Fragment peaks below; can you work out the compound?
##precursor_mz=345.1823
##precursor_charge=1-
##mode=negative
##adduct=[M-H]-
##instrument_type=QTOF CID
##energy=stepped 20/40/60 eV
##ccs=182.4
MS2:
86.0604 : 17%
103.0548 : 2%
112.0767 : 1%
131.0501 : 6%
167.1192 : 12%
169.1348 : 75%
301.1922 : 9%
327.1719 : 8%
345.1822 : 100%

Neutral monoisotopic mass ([M-H]-): 345.1823 + 1.0073 = 346.1896 Da
Note: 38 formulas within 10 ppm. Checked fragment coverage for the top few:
C19H26N2O4 +0.9 ppm, 86%
C12H26N8O2S -1.1 ppm, 79%
C17H28F2N2OS +1.5 ppm, 79%
Fragments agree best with C19H26N2O4, which has 8 rings plus double bonds and a +0.9 ppm error.
Breaking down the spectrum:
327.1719 C19H23N2O3-, loss of water (H2O)
301.1922 C18H25N2O2-, loss of carbon dioxide (CO2)
169.1348 C9H17N2O-, loss of C10H8O3
167.1192 C9H15N2O-, loss of C10H10O3
131.0501 C9H7O-, loss of C10H18N2O3
86.0604 C4H8NO-, loss of C15H17NO3
These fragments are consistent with 2-{3-[3-(2-methylpropanamido)piperidin-1-yl]-3-oxopropyl}benzoic acid, C19H26N2O4 (CC(C)C(=O)NC1CCCN(C(=O)CCc2ccccc2C(=O)O)C1).
Stereochemistry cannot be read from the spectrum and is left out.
